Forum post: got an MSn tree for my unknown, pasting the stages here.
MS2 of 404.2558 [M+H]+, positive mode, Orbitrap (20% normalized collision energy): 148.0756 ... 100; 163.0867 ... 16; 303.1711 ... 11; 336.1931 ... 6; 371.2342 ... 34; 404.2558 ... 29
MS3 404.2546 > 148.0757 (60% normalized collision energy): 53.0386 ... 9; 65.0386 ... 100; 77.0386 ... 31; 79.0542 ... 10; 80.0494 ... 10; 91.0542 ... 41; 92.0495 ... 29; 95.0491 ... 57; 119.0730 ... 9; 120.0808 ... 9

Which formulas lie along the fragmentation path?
C22H34N3O4+ -(C13H24N2O3)-> C9H10NO+
{"formula": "C22H33N3O4", "smiles": "O=C(CCc1ccc(CNC(C(=O)OC2CCCC2)C2CCCCC2)cn1)NO", "name": "HDAC-IN-3"}
